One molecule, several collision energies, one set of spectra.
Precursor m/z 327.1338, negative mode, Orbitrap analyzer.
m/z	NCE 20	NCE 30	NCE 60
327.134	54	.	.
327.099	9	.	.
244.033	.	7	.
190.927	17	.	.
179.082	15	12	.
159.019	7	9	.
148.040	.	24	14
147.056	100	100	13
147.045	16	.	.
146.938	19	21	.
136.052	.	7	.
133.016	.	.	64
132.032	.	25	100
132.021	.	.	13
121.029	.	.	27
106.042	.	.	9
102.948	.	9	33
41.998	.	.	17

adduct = [M-H]-
fragments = 179.082 C9H11N2O2-, 148.040 C8H6NO2-, 147.056 C8H7N2O-, 147.045 C9H7O2-, 132.021 C8H4O2-, 121.029 C7H5O2-, 41.998 CNO-
formula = C18H20N2O4
smiles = COc1ccc(CC(=O)NN=Cc2cccc(OC)c2OC)cc1
